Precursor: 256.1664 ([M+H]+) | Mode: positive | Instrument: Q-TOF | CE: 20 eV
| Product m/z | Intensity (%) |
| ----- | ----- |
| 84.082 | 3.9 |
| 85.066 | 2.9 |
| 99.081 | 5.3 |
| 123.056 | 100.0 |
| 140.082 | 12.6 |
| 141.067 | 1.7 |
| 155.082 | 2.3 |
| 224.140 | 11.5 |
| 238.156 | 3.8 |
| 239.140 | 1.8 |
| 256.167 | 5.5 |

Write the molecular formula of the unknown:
C12H21N3O3
Which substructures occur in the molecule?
amide, alcohol, methoxy, pyrazole
Propose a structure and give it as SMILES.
COCC(C)(CCO)NC(=O)c1cnn(C)c1C
